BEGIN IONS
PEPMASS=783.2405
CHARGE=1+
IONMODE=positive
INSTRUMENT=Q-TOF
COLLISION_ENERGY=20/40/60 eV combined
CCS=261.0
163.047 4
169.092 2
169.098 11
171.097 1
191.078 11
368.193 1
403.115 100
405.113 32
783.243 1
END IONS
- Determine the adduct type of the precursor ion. [2M+Na]+
- what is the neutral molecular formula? C17H21ClN4O4
- Structure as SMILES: COc1cc(-c2noc(CCC(=O)N3CCC(N)C3)n2)cc(Cl)c1OC
